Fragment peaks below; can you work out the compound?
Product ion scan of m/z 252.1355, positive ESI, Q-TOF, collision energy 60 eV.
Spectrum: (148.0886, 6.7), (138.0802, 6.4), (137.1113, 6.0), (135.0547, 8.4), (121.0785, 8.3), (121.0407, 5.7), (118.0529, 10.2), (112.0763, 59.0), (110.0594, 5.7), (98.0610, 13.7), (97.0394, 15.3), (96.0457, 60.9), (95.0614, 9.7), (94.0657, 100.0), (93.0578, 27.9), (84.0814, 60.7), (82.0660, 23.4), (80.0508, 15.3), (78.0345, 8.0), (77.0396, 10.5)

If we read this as [M+H]+, the neutral should be 252.1355 - 1.0073 = 251.1282 Da.
We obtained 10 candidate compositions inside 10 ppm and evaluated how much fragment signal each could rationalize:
C9H18FN3O4 +0.4 ppm, 57%
C12H17N3O3 +4.9 ppm, 97%
C10H14FN7 -5.0 ppm, 78%
C7H15F2N7O -9.5 ppm, 94%
Fragment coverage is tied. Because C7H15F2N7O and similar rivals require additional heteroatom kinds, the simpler C12H17N3O3 is chosen (+4.9 ppm; RDBE 6).
Fragment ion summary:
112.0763 C6H10NO+, loss of C6H8N2O2
96.0457 C5H6NO+, loss of C7H12N2O2
94.0657 C6H8N+, loss of C6H10N2O3
93.0578 C6H7N+, loss of C6H11N2O3
84.0814 C5H10N+, loss of C7H8N2O3; tetrahydropyridinium (piperidine type)
82.0660 C5H8N+, loss of C7H10N2O3
80.0508 C5H6N+, loss of C7H12N2O3
Possible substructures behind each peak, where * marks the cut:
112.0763 *C1CCN(C)C(=O)C1
96.0457 *c1c(C)noc1C
The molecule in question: N-(3,5-dimethyl-1,2-oxazol-4-yl)-1-methyl-2-oxopiperidine-4-carboxamide (C12H17N3O3), SMILES Cc1noc(C)c1NC(=O)C1CCN(C)C(=O)C1.
